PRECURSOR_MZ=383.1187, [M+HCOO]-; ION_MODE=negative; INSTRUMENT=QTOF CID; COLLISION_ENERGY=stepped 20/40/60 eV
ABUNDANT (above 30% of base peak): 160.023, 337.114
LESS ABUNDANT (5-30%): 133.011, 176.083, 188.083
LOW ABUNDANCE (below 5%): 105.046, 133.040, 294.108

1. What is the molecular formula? C18H18N4OS
2. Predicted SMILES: CC(NC(=O)NCc1cccnc1)c1nc(-c2ccccc2)cs1
